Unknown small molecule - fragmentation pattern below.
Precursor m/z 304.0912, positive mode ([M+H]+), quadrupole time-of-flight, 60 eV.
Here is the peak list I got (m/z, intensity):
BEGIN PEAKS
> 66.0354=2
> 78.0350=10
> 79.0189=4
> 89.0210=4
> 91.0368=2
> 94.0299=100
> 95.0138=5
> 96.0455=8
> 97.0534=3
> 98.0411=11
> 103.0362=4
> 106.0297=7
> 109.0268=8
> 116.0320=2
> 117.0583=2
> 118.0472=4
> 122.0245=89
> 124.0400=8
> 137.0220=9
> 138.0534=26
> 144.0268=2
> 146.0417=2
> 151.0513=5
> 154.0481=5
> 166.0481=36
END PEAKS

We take [M+H]+, so the intact neutral weighs 304.0912 - 1.0073 = 303.0839 Da.
47 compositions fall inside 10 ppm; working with C12H12F3N3O3 (+2.8 ppm; RDBE 7).
Going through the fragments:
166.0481 C6H7F3NO+, loss of C6H6N2O2
154.0481 C5H7F3NO+, loss of C7H6N2O2
138.0534 C5H7F3N+, loss of C7H6N2O3
137.0220 C5H4F3O+, loss of C7H9N3O2
118.0472 C5H6F2N+, loss of C7H7FN2O3
109.0268 C4H4F3+, loss of C8H9N3O3
103.0362 C5H5F2+, loss of C7H8FN3O3
89.0210 C4H3F2+, loss of C8H10FN3O3
Substructure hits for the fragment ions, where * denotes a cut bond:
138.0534 *C1CN(*)CC1C(F)(F)F
The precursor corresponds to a C12H12F3N3O3 species with structure NC(=O)C1CN(C(=O)c2ccc(O)nc2)CC1C(F)(F)F.
